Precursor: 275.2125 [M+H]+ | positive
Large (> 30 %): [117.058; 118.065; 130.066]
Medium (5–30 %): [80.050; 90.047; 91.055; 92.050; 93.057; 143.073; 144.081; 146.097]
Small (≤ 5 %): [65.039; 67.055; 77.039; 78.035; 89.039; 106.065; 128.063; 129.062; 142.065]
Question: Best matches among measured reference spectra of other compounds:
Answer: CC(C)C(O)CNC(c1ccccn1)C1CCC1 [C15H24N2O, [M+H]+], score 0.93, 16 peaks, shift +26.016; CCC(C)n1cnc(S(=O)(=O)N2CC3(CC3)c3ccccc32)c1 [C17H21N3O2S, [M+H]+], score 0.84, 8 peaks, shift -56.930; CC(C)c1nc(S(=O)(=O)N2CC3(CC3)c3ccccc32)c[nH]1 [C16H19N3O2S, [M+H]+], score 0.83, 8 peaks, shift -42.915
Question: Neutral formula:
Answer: C17H26N2O
Question: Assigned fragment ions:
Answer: 130.066 C9H8N+; 118.065 C8H8N+; 117.058 C8H7N+
Question: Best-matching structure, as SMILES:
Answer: CC1CCCC1(O)CNC(c1ccccn1)C1CCC1
Question: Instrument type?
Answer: Bruker timsTOF Pro 2
Question: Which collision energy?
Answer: 60 eV
Question: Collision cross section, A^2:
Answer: 167.5
